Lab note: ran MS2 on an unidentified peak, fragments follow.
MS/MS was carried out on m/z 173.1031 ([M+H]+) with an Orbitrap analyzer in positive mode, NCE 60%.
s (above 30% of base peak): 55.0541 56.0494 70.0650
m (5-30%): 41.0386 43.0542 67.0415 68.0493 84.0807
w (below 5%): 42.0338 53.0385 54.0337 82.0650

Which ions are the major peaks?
70.0650 C4H8N+; 56.0494 C3H6N+; 55.0541 C4H7+
Identify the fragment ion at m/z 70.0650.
C4H8N+
Formula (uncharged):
C6H12N4O2
From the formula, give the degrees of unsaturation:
3
What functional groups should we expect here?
carboxylic acid, primary amine
Resolved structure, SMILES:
C(=O)(O)C(N)CCCCN=[N+]=[N-]
Substance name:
azidonorleucine
